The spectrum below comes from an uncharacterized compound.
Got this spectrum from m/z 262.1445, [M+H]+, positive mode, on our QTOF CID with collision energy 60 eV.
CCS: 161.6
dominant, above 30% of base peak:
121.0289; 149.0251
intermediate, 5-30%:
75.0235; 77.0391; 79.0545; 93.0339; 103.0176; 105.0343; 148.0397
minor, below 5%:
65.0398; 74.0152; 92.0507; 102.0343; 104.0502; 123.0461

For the [M+H]+ case the neutral comes to 262.1445 - 1.0073 = 261.1372 Da.
The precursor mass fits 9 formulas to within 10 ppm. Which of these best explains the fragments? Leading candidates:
C8H19N7OS +0.2 ppm, 78%
C15H19NO3 +2.8 ppm, 78%
C10H20ClN5O +6.1 ppm, 50%
Rather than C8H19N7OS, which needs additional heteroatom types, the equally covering C15H19NO3 is selected (+2.8 ppm, RDBE 7).
The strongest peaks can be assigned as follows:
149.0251 C8H5O3+, loss of C7H15N
148.0397 C8H6NO2+, loss of C7H14O
121.0289 C7H5O2+, loss of C8H15NO
105.0343 C7H5O+, loss of C8H15NO2; benzoyl
103.0176 C7H3O+, loss of C8H17NO2
93.0339 C6H5O+, loss of C9H15NO2
79.0545 C6H7+, loss of C9H13NO3
77.0391 C6H5+, loss of C9H15NO3; phenyl
75.0235 C6H3+, loss of C9H17NO3
The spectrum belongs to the C15H19NO3 compound CC(C)N(C(=O)c1cccc(C(=O)O)c1)C1CCC1.
